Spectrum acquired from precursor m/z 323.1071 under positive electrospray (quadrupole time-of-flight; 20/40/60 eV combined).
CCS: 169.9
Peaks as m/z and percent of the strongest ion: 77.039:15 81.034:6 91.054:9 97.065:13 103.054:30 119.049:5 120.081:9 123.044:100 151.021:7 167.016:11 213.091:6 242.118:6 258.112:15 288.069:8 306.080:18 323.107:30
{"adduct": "[M+H]+", "neutral_mass": "322.0987", "formula": "C15H18N2O4S", "rdbe": "8", "smiles": "Cc1cc(C(=O)NCCc2ccc(S(N)(=O)=O)cc2)c(C)o1"}
